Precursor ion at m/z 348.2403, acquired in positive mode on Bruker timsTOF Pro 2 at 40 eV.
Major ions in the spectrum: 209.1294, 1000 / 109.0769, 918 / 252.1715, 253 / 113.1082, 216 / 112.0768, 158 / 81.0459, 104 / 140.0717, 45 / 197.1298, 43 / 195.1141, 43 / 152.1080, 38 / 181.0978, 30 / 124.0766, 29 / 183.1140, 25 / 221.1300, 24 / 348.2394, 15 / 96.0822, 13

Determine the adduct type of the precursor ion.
[M+H]+
Molecular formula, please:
C18H29N5O2
SMILES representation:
CCn1ccnc1CN1CCCN(C(=O)C2(C(=O)NC)CCC2)CC1
